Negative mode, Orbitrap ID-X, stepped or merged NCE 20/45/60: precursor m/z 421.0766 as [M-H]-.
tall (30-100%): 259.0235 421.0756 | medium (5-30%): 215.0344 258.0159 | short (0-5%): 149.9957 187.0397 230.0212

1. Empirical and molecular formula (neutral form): C19H18O11
2. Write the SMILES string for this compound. c1(O)ccc(O)c2c(=O)c3c(O)cc(OC4OC(CO)C(O)C(O)C4O)cc3oc12
